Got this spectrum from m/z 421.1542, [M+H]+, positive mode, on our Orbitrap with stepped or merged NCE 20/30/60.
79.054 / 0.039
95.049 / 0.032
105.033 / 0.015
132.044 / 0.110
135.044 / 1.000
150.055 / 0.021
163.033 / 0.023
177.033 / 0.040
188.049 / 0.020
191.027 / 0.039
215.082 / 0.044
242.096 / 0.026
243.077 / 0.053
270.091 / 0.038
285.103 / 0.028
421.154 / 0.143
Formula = C19H24N4O5S
Fragments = 215.082 C12H11N2O2+, 135.044 C8H7O2+, 132.044 C8H6NO+
Groups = amide, sulfonamide, benzene ring, piperidine, imidazole
Name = N-[(2H-1,3-BENZODIOXOL-5-YL)METHYL]-1-[(1-ETHYL-1H-IMIDAZOL-4-YL)SULFONYL]PIPERIDINE-4-CARBOXAMIDE
Smiles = CCn1cnc(S(=O)(=O)N2CCC(C(=O)NCc3ccc4c(c3)OCO4)CC2)c1
